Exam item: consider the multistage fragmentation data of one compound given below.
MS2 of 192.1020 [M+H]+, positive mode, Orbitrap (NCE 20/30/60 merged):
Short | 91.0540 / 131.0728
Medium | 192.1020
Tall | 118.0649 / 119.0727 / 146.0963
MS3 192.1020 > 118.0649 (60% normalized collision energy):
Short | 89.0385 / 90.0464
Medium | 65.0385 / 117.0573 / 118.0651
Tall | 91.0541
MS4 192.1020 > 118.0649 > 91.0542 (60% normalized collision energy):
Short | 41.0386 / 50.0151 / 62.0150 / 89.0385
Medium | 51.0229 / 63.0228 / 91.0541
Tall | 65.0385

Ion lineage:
C11H14NO2+ -(C3H6O2)-> C8H8N+ -(CHN)-> C7H7+
{"formula": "C11H13NO2", "smiles": "CC(C(=O)O)N1CCc2ccccc21"}
